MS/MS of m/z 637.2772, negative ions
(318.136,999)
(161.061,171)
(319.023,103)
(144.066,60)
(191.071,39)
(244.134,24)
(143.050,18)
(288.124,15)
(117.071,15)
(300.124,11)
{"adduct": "[2M-H]-", "formula": "C17H21NO5", "fragments": "318.136 C17H20NO5-; 191.071 C11H11O3-; 161.061 C10H9O2-; 144.066 C6H10NO3-", "smiles": "OC(=O)CC1CN(C(=O)CC2OCCc3ccccc32)CCO1", "instrument": "Bruker timsTOF Pro 2", "collision_energy": "stepped 20/40/60 eV", "ccs": "236.0"}
